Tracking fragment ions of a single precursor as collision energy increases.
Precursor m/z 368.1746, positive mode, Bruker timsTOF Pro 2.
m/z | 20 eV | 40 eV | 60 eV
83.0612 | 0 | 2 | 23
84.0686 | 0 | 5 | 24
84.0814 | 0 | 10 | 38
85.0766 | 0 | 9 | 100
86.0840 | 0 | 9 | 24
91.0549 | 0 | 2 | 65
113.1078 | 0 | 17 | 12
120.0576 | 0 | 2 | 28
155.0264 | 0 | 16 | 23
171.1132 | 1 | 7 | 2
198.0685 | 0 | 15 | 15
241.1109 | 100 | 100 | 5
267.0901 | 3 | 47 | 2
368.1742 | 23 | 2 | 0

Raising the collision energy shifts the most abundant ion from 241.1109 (C12H18ClN2O+) to 85.0766 (C4H9N2+).
1. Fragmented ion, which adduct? [M+H]+
2. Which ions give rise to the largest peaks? 267.0901 C13H16ClN2O2+; 241.1109 C12H18ClN2O+; 198.0685 C10H13ClNO+; 155.0264 C8H8ClO+; 113.1078 C6H13N2+; 91.0549 C7H7+; 86.0840 C4H10N2+; 85.0766 C4H9N2+
3. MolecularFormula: C18H26ClN3O3
4. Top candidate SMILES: CC1(CNC(=O)N2CCN(CCOc3ccccc3Cl)CC2)COC1
